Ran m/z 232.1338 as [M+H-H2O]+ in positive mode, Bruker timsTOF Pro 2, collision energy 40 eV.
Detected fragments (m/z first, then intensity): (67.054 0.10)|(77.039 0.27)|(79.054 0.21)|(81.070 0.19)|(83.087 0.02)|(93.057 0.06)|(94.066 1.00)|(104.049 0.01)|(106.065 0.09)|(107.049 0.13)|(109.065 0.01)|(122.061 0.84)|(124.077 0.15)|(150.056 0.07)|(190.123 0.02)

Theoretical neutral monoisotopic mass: 249.1365. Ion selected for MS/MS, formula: C14H18NO2+. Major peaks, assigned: 122.061 C7H8NO+; 94.066 C6H8N+; 77.039 C6H5+. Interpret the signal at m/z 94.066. C6H8N+. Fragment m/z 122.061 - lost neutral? C7H10O. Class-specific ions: 77.039 = phenyl. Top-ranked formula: C14H19NO3. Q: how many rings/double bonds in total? 6. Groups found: amide; phenol; alcohol; benzene ring. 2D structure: c1(C)cccc(NC(=O)CC2(O)CCCC2)c1O.
